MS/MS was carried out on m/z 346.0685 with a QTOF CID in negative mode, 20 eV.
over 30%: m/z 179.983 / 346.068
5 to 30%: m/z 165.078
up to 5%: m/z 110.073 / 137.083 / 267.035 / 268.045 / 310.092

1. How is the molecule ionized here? [M-H]-
2. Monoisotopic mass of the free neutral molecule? 347.0761
3. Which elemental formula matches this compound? C13H13ClF3N5O
4. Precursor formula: C13H12ClF3N5O-
5. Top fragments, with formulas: 179.983 C6H2ClF3N-; 165.078 C7H9N4O-; 137.083 C6H9N4-
6. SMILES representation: FC(F)(F)c1cnc(C(=O)NCc2ncnn2C(C)C)c(Cl)c1
